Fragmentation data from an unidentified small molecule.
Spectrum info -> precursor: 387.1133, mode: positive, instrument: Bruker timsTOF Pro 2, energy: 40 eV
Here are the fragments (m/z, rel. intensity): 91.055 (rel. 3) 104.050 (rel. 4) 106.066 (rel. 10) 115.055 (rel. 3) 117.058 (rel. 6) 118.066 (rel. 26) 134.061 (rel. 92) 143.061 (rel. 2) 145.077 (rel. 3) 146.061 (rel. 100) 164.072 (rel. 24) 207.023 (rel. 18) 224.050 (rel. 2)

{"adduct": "[M+H]+", "fragments": "146.061 C9H8NO+; 134.061 C8H8NO+; 118.066 C8H8N+", "formula": "C18H18N4O4S", "groups": "carboxylic acid, sulfonamide, benzene ring, pyridine, pyrazole", "smiles": "O=C(O)C(CNS(=O)(=O)c1cnn(-c2ccccc2)c1)Cc1ccccn1"}
